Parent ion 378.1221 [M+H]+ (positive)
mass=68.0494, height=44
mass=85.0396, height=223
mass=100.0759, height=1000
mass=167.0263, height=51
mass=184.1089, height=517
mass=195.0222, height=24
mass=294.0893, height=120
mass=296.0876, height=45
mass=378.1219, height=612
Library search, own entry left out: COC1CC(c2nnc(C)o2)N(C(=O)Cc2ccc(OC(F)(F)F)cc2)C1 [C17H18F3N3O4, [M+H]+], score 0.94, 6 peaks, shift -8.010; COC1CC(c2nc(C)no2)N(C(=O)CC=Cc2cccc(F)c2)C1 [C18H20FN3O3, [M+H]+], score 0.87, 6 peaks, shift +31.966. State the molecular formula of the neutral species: C18H20ClN3O4. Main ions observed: 184.1089 C8H14N3O2+, 100.0759 C5H10NO+, 85.0396 C3H5N2O+. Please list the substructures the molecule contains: amide, methoxy, benzene ring, pyrrolidine, aryl chloride. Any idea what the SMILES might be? COC1CC(c2nnc(C)o2)N(C(=O)C2COc3ccc(Cl)cc3C2)C1. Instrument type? Bruker timsTOF Pro 2. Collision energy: 20 eV. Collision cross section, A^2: 180.1.
